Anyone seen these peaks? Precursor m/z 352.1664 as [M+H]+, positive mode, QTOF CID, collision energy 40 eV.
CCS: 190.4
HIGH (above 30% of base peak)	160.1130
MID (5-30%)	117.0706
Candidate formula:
C20H21N3O3
Identify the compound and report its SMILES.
CC(C(=O)Nc1cccc2c1OCC(=O)N2)N1CCc2ccccc2C1
Putative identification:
N-(3-oxo-3,4-dihydro-2H-1,4-benzoxazin-8-yl)-2-(1,2,3,4-tetrahydroisoquinolin-2-yl)propanamide
